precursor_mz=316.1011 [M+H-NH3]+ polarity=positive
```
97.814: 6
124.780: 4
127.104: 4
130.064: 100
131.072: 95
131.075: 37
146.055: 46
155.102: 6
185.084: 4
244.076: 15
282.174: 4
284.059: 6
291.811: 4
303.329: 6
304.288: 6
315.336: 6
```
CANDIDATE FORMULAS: C14H18F6O2 (-2.2 ppm), C8H22FN6O3PS (+2.4 ppm), C17H20N2O3S (+2.7 ppm), C9H25ClN6OS2 (-4.8 ppm), C17H23ClF2S (+8.0 ppm); 74 CHNOPSFCl formulas within 10 ppm
FORMULA: C17H20N2O3S
SMILES: COc1ccc(C)cc1S(=O)(=O)NC1Cc2ccccc2C1N
NAME: N-[(1R,2R)-1-amino-2,3-dihydro-1H-inden-2-yl]-2-methoxy-5-methylbenzene-1-sulfonamide
INSTRUMENT: Bruker timsTOF Pro 2
COLLISION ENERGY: 20 eV
CCS: 180.7
